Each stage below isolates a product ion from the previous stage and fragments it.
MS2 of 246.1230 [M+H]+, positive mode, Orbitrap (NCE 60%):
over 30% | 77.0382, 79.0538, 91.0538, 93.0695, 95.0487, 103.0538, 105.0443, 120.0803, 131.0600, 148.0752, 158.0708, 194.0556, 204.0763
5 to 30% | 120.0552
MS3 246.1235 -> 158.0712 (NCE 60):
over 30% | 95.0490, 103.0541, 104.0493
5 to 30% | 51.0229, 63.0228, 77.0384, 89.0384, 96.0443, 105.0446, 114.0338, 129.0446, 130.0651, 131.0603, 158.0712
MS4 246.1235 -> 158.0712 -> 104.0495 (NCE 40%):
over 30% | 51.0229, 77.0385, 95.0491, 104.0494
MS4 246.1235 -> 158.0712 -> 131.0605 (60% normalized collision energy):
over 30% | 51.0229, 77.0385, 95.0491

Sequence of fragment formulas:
C13H16N3O2+ -(C4H8O2)-> C9H8N3+ -(C2H2N2)-> C7H6N+
C13H16N3O2+ -(C4H8O2)-> C9H8N3+ -(CHN)-> C8H7N2+
Question: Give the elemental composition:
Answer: C13H15N3O2
Question: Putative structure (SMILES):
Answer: CC(C)n1ncc2c(C(=O)O)cc(C3CC3)nc21
